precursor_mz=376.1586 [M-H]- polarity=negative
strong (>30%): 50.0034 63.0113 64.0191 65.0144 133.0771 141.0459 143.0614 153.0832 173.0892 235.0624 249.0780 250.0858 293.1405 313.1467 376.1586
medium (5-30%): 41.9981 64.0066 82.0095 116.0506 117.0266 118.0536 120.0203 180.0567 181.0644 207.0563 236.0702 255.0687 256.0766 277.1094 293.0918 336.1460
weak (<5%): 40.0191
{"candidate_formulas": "C18H21F2N5O2 (-1.2 ppm), C19H25FN3O2P (-2.6 ppm), C13H30ClFN3O4P (+3.3 ppm), C10H29Cl2N9S (+4.0 ppm); 40 CHNOPSFCl formulas within 5 ppm", "formula": "C18H21F2N5O2", "diagnostic_ions": "41.9981 = cyanate", "smiles": "CC(C)Cn1ncc(C(=O)Nc2ccc3c(c2)CCN3C(N)=O)c1C(F)F", "instrument": "Orbitrap ID-X, MSn scans merged into one pseudo-MS2", "collision_energy": "merged NCE 20/30/40/60"}
